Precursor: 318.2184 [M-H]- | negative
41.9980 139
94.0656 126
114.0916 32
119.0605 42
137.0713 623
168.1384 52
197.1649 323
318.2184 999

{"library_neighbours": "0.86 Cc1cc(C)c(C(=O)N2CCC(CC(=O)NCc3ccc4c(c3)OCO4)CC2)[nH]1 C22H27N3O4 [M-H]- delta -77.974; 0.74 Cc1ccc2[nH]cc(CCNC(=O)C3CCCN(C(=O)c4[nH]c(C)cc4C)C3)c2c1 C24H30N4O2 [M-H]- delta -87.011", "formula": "C18H29N3O2", "fragments": "197.1649 C11H21N2O-, 168.1384 C10H18NO-, 137.0713 C7H9N2O-, 94.0656 C6H8N-, 41.9980 CNO-", "diagnostic_ions": "41.9980 = cyanate", "groups": "amide, piperidine", "smiles": "CCCCNC(=O)CC1CCN(C(=O)c2[nH]c(C)cc2C)CC1", "instrument": "Orbitrap ID-X", "collision_energy": "NCE 20/45/60 merged"}
